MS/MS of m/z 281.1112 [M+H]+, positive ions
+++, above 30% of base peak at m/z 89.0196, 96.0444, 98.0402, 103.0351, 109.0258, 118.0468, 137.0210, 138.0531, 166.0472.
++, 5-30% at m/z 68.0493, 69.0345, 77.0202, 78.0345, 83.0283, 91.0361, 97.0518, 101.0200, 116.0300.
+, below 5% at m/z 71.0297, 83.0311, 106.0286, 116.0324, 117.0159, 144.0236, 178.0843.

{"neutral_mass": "280.1035", "candidate_formulas": "C11H15F3N2O3 (+1.6 ppm), C9H17F5N2S (+2.4 ppm), C15H18FO2P (+3.9 ppm), C19H14F2 (-8.7 ppm); 28 CHNOPSFCl formulas within 10 ppm", "formula": "C11H15F3N2O3", "fragments": "109.0258 C4H4F3+; 96.0444 C5H6NO+; 89.0196 C4H3F2+", "groups": "amide, pyrrolidine, trifluoromethyl", "smiles": "C1OCC1(C)C(=O)N1CC(C(N)=O)C(C(F)(F)F)C1", "instrument": "Bruker timsTOF Pro 2", "collision_energy": "60 eV", "ccs": "152.1"}
